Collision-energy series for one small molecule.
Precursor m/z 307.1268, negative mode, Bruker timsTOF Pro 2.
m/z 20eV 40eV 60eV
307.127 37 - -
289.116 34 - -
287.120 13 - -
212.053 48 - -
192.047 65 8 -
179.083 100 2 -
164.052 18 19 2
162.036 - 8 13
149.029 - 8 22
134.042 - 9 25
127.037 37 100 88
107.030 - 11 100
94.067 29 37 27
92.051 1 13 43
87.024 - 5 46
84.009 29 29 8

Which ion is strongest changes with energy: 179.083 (C9H11N2O2-) at the low end, 107.030 (C7H4F-) at the high end.
{"adduct": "[M-H]-", "fragments": "289.116 C16H15F2N2O-, 287.120 C16H16FN2O2-, 212.053 C10H8F2NO2-, 192.047 C10H7FNO2-, 179.083 C9H11N2O2-, 164.052 C9H7FNO-, 127.037 C7H5F2-, 107.030 C7H4F-", "formula": "C16H18F2N2O2", "smiles": "N#CC1(C(=O)NCC(O)Cc2ccc(F)cc2F)CCCC1", "name": "1-cyano-N-[3-(2,4-difluorophenyl)-2-hydroxypropyl]cyclopentane-1-carboxamide"}
